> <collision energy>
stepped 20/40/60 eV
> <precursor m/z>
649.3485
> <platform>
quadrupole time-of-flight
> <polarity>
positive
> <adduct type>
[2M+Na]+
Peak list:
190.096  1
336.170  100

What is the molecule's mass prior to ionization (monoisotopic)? 313.1790. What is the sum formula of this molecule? C18H23N3O2. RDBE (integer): 9. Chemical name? 1-methyl-N-[(4R)-8-methyl-3,4-dihydro-2H-1-benzopyran-4-yl]-5-(propan-2-yl)-1H-pyrazole-3-carboxamide. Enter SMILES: Cc1cccc2c1OCCC2NC(=O)c1cc(C(C)C)n(C)n1.
